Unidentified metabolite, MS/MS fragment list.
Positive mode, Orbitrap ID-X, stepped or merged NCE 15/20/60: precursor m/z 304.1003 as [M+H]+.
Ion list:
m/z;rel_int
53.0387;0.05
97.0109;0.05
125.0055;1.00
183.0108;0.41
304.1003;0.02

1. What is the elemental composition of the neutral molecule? C16H17NO3S
2. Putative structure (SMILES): CCN(C(=O)COC(=O)c1ccc(C)s1)c1ccccc1
